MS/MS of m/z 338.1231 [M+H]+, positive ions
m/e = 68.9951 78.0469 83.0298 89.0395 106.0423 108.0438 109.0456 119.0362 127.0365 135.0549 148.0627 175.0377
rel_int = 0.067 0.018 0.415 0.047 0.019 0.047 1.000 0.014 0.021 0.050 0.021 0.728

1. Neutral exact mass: 337.1150
2. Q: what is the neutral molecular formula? C15H14F3N5O
3. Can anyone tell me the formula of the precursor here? C15H15F3N5O+
4. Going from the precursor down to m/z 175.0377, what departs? C7H9N5
5. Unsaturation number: 10
6. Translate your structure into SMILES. c12ncnc(NCc3cccc(OC(F)(F)F)c3)c1ncn2CC
7. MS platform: Bruker timsTOF Pro 2
8. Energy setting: 60 eV
9. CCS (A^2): 172.2
